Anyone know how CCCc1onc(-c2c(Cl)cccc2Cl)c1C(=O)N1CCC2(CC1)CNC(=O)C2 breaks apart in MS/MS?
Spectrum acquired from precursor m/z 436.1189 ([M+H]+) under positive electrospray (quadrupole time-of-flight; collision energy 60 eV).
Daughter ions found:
LARGE, >30%:
183.972 [C8H4Cl2N+],211.967 [C9H4Cl2NO+]
MEDIUM, 5-30%:
155.118 [C8H15N2O+],156.961
SMALL, <5%:
71.050 [C4H7O+],94.065 [C6H8N+],96.081 [C6H10N+],110.097 [C7H12N+],138.092 [C8H12NO+],147.995
Collision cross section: 198.2
